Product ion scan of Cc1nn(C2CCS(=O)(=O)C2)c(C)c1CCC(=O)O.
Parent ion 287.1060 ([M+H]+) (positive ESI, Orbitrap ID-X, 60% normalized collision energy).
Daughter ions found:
| m/z | rel. int. | ion |
|---|---|---|
| 55.0539 | 11 | C4H7+ |
| 68.0491 | 3 |  |
| 71.0488 | 8 |  |
| 109.0757 | 100 | C6H9N2+ |
| 119.0159 | 74 | C4H7O2S+ |
| 123.0914 | 2 | C7H11N2+ |
| 135.0914 | 7 | C8H11N2+ |
| 169.0972 | 6 | C8H13N2O2+ |
| 195.1128 | 2 | C10H15N2O2+ |
| 227.0850 | 4 | C10H15N2O2S+ |
